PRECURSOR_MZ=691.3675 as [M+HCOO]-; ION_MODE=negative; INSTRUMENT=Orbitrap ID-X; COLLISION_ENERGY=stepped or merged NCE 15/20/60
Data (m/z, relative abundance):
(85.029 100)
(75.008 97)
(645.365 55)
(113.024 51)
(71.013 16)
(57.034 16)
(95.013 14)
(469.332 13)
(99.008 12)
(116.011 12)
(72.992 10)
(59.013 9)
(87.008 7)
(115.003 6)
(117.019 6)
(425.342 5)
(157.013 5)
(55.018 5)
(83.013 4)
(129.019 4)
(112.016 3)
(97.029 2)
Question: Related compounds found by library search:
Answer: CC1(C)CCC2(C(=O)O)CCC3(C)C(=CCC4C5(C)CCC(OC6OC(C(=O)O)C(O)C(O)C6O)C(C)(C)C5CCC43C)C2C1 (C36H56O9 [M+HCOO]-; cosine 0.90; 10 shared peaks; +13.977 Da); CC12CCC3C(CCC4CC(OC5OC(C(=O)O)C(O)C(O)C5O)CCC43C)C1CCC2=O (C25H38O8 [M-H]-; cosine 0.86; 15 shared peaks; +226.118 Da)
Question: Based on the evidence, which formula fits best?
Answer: C36H54O10
Question: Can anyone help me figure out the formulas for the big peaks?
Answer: 113.024 C5H5O3-, 85.029 C4H5O2-, 75.008 C2H3O3-
Question: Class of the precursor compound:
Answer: Lipids and lipid-like molecules / Prenol lipids
Question: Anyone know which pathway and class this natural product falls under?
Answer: Terpenoids / Triterpenoids / Oleanane triterpenoids
Question: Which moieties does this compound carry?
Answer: carboxylic acid; ketone; alcohol; glycoside
Question: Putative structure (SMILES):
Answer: CC1(C(=O)O)CCC2(C)CCC3(C)C(=CC(=O)C4C5(C)CCC(OC6OC(C(=O)O)C(O)C(O)C6O)C(C)(C)C5CCC43C)C2C1
Question: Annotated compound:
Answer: Monoglucuronylglycyrrhetinic acid
Question: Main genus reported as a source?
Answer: Glycyrrhiza
